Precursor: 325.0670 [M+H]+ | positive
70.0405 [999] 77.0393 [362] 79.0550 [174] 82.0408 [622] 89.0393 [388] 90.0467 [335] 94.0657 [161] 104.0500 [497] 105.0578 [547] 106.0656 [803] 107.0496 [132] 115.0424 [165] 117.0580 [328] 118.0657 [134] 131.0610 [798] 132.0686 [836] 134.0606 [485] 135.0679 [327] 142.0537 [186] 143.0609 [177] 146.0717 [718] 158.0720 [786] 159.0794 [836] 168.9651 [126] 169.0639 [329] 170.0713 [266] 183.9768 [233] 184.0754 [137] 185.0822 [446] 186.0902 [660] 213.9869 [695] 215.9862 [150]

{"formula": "C13H17BrN4O", "smiles": "CC(C)n1ncnc1CNc1cc(CO)ccc1Br", "instrument": "Bruker timsTOF Pro 2", "collision_energy": "60 eV", "ccs": "164.8"}
